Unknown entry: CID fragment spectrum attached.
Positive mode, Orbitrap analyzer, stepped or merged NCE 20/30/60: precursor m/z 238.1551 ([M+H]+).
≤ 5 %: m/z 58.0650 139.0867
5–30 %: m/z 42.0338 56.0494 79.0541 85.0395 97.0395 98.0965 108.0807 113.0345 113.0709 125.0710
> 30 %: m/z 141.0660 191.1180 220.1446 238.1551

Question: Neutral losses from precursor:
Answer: H2O (water) to 220.1446
Question: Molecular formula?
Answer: C12H19N3O2
Question: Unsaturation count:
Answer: 5
Question: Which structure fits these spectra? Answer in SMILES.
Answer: CCn1cc2c(n1)C(O)CC1(CCNCC1)O2
